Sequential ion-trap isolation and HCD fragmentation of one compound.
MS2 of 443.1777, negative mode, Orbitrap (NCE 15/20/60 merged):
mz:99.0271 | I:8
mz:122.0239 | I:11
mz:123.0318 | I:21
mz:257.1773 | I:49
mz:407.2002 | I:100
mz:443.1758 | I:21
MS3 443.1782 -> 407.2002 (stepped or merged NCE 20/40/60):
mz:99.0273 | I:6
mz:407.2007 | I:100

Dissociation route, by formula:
C21H32ClN2O4S- -(ClH)-> C21H31N2O4S-
Q: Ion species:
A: [M+Cl]-
Q: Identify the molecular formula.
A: C21H32N2O4S
Q: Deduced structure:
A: CCCCC1CCC(C(=O)Nc2ccc(S(=O)(=O)N3CCOCC3)cc2)CC1
Q: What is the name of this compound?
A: 4-butyl-N-[4-(morpholin-4-ylsulfonyl)phenyl]cyclohexanecarboxamide
